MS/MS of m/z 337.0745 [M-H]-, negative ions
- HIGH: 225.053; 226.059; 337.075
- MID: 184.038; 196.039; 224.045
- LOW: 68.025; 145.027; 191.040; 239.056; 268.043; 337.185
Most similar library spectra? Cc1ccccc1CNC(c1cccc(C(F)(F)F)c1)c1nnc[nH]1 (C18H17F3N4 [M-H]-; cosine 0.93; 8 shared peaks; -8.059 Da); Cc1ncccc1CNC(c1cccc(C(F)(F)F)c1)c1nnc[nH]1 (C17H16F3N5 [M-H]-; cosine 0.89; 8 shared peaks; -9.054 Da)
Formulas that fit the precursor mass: C15H13F3N4S (+1.4 ppm), C17H14N4O2S (-5.8 ppm), C15H8F2N8 (-6.6 ppm), C15H11ClN8 (+6.7 ppm); 101 CHNOPSFCl formulas within 10 ppm
Molecular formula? C15H13F3N4S
Note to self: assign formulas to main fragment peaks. 268.043 C13H9F3NS-; 239.056 C10H6F3N4-; 226.059 C10H7F3N3-; 224.045 C10H5F3N3-; 184.038 C9H5F3N-
Functional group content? secondary amine, benzene ring, thiophene, trifluoromethyl
SMILES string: FC(F)(F)c1cccc(C(NCc2ccsc2)c2nnc[nH]2)c1
Instrument: Bruker timsTOF Pro 2
Collision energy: 20/40/60 eV combined
CCS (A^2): 177.1
